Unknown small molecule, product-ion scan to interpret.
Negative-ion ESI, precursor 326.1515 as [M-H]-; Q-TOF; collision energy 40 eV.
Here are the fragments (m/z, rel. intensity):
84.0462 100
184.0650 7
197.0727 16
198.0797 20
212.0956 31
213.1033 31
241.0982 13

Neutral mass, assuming [M-H]-: 326.1515 + 1.0073 = 327.1588 Da.
For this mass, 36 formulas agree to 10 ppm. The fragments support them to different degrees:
C18H21N3O3 +1.5 ppm, 54%
C10H25N5O5S +3.5 ppm, 54%
C9H26N7O2PS -5.7 ppm, 48%
C11H18FN9O2 +6.2 ppm, 54%
C14H17N9O +9.7 ppm, 48%
Tied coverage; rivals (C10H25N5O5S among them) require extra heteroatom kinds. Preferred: C18H21N3O3, +1.5 ppm, RDBE 10.
Fragment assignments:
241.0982 C14H13N2O2-, loss of C4H7NO
213.1033 C13H13N2O-, loss of C5H7NO2
212.0956 C13H12N2O-, loss of C5H8NO2
198.0797 C12H10N2O-, loss of C6H10NO2
197.0727 C12H9N2O-, loss of C6H11NO2
184.0650 C11H8N2O-, loss of C7H12NO2
84.0462 C4H6NO-, loss of C14H14N2O2
Verdict: CCCC(NC(=O)C1CC1)c1nc(-c2ccc3c(c2)OCO3)c[nH]1 (formula C18H21N3O3).
